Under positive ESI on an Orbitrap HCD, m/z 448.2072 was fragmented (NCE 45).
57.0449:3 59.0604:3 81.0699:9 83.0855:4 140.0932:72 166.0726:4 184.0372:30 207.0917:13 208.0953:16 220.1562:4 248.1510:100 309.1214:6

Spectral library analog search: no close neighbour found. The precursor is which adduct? [M+H]+. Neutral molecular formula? C21H24F3N7O. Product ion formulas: 248.1510 C12H18N5O+, 207.0917 C14H11N2+, 184.0372 C9H5F3N+, 140.0932 C5H10N5+, 81.0699 C6H9+. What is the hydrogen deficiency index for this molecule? 12. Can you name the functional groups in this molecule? amide, nitrile, benzene ring, trifluoromethyl. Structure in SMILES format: CNc1nc(C)nc(NC2CCCC(C(=O)NCc3ccc(C#N)cc3C(F)(F)F)C2)n1.
